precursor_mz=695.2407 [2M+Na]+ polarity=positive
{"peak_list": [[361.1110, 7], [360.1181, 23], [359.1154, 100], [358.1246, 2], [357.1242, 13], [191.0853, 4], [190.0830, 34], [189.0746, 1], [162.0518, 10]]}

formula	C15H20N4O3S
rdbe	8
groups	amide; sulfonamide; benzene ring; pyrazole
name	4-(3-ethylbenzenesulfonamido)-3-(propan-2-yl)-1H-pyrazole-5-carboxamide
smiles	C(N)(=O)c1[nH]nc(C(C)C)c1NS(=O)(=O)c1cccc(CC)c1
instrument	Bruker timsTOF Pro 2
collision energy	stepped 20/40/60 eV
ccs	257.8
